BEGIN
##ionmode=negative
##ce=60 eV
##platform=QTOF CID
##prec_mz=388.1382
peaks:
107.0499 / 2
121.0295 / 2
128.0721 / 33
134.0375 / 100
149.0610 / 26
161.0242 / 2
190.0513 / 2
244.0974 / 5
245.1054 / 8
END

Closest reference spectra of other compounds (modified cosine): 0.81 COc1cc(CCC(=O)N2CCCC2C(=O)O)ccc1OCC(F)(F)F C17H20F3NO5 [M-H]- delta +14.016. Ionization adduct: [M-H]-. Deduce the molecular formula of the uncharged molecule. C18H22F3NO5. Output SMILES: COc1cc(CCC(=O)N2CCCC(C(=O)O)C2)ccc1OCC(F)(F)F.
